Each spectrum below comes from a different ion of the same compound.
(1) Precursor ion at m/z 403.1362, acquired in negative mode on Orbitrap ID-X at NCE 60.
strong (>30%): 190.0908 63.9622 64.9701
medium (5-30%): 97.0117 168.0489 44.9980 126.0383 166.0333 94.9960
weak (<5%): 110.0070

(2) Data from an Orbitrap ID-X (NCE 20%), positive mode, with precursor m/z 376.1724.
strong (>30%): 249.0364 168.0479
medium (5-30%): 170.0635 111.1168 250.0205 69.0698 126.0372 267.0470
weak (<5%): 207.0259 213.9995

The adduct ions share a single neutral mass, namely 358.1380 from 403.1362 as [M+HCOO]-, 358.1386 from 376.1724 as [M+NH4]+.
- Neutral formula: C16H26N2O3S2
- Which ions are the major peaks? from the [M+HCOO]- precursor, 190.0908 C8H16NO2S-, 168.0489 C8H10NOS-, 97.0117 C5H5S-, 64.9701 HO2S-, 63.9622 O2S-
- Enter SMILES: C(Cc1ccc(S(=O)(=O)NC2CCCCCCC2)s1)NC(C)=O
